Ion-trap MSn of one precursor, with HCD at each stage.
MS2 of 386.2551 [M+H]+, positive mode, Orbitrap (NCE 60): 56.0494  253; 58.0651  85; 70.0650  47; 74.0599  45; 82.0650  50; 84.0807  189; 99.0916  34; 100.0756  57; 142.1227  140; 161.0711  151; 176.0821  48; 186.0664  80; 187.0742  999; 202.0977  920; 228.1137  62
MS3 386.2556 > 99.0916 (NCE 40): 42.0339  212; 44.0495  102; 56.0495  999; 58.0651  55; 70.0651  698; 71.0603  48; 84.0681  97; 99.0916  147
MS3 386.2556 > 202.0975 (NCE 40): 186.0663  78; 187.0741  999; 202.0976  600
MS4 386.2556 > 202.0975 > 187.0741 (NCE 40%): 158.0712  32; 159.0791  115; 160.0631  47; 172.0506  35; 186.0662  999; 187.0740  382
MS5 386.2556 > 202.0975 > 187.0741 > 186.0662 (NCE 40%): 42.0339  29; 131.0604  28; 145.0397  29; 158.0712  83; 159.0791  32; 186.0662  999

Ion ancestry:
C21H32N5O2+ -(C16H21N3O2)-> C5H11N2+
C21H32N5O2+ -(C10H20N2O)-> C11H12N3O+ -(CH3)-> C10H9N3O+ -(H)-> C10H8N3O+
Q: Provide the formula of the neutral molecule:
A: C21H31N5O2
Q: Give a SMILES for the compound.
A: COc1cccc2ncnc(N3CCN(CC4CN(C(C)C)CCO4)CC3)c12
